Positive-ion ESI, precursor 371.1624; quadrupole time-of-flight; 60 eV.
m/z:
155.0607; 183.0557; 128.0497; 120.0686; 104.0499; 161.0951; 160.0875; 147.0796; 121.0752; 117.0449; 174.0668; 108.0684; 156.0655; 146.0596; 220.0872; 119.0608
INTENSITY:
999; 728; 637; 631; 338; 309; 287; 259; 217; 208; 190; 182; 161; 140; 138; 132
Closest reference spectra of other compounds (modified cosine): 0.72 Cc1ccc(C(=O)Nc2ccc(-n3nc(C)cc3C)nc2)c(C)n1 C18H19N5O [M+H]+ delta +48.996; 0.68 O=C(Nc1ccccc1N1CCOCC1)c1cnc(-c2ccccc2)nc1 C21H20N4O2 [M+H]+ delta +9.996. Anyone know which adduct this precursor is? [M+H]+. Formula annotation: C21H18N6O. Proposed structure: n1(-c2ccc(NC(=O)c3cnc(-c4ccccc4)nc3)cn2)nc(C)cc1C. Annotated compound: N-[6-(3,5-dimethyl-1H-pyrazol-1-yl)pyridin-3-yl]-2-phenylpyrimidine-5-carboxamide.
